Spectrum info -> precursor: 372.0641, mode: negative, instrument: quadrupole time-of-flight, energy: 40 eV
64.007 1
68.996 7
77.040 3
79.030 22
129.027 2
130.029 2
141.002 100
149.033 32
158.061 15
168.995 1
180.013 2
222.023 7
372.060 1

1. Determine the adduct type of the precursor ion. [M-H]-
2. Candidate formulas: C15H14F3N3O3S (+1.6 ppm), C20H11F4NO2 (-3.3 ppm), C16H21FNO2PS2 (-5.8 ppm), C17H21ClFNOS2 (-6.3 ppm), C14H22ClF2NO2S2 (-9.3 ppm); 150 CHNOPSFCl formulas within 10 ppm
3. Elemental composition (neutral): C15H14F3N3O3S
4. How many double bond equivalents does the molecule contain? 9
5. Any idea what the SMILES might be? Cn1nc(C(F)(F)F)cc1C(=O)NC1CCS(=O)(=O)c2ccccc21
